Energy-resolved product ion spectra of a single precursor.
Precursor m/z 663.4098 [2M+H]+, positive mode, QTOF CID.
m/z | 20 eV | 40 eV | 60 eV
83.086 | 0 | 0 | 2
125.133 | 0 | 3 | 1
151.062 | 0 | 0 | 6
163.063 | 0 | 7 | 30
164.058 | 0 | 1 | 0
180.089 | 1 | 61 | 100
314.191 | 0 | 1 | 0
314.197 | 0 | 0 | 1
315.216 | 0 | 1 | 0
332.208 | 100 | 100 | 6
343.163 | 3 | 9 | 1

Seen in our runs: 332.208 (C17H26N5O2+) tops the low-energy scan, 180.089 (C7H10N5O+) tops the high-energy scan.
FRAGMENTS	332.208 C17H26N5O2+, 180.089 C7H10N5O+, 163.063 C7H7N4O+
FORMULA	C17H25N5O2
SMILES	CC(C)C1CCC(C(=O)NCCc2nnc3c(=O)[nH]ccn23)CC1
